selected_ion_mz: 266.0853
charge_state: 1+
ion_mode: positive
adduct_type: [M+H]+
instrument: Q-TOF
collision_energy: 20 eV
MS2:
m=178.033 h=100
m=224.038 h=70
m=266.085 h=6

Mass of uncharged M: 265.0773
So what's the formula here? C13H15NO3S
Parent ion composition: C13H16NO3S+
Translate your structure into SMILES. n1c(-c2cccs2)oc(C)c1CC(=O)OC(C)C
Identify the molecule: propan-2-yl 2-[5-methyl-2-(thiophen-2-yl)-1,3-oxazol-4-yl]acetate
